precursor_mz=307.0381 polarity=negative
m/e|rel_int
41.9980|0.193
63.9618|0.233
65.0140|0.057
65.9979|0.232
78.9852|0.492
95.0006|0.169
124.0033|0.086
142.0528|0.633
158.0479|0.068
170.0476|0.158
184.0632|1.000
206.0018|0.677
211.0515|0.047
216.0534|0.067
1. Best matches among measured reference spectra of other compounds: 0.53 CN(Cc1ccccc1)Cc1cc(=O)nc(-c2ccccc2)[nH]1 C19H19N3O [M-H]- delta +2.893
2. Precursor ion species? [M-H]-
3. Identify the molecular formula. C13H12N2O5S
4. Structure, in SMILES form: COC(=O)c1c(S(C)(=O)=O)[nH]c(-c2ccccc2)nc1=O
5. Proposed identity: methyl 4-(methylsulfonyl)-6-oxo-2-phenyl-1,6-dihydro-5-pyrimidinecarboxylate
6. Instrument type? Orbitrap ID-X
7. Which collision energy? 60% (normalized)
